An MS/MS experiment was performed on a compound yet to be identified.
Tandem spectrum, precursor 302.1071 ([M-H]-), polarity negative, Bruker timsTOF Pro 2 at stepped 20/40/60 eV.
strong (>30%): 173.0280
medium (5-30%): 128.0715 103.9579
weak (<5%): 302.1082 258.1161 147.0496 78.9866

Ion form [M-H]-; neutral M computed as 302.1071 + 1.0073 = 303.1144.
Of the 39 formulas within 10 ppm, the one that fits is C13H21NO5S (+1.1 ppm, RDBE 4).
Assign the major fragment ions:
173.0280 C7H9O3S-, loss of C6H11NO2
147.0496 C6H11O2S-, loss of C7H9NO3
128.0715 C6H10NO2-, loss of C7H10O3S
103.9579 C2O3S-, loss of C11H20NO2
Best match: C1CCC(CC(=O)O)N1C(=O)CS(=O)(=O)C1CCCC1 [C13H21NO5S]
